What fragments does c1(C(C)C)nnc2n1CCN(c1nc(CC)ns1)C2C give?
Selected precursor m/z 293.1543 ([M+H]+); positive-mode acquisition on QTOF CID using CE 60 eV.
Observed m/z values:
<peaks>
(69.045 5)
(74.006 5)
(88.021 6)
(96.056 19) = C4H6N3+
(101.017 8) = C3H5N2S+
(122.072 100) = C6H8N3+
(123.079 45) = C6H9N3+
(138.103 33) = C7H12N3+
</peaks>
CCS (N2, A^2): 171.5
